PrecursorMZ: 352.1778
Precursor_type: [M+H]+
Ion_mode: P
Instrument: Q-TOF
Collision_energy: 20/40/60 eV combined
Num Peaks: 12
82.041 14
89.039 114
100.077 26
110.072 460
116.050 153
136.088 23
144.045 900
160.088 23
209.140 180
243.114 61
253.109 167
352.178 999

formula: C19H21N5O2
smiles: COC1CC(c2nnc3n2CCC3)N(C(=O)c2cc3ccccc3[nH]2)C1
name: 2-[(2S,4R)-4-methoxy-2-{5H,6H,7H-pyrrolo[2,1-c][1,2,4]triazol-3-yl}pyrrolidine-1-carbonyl]-1H-indole
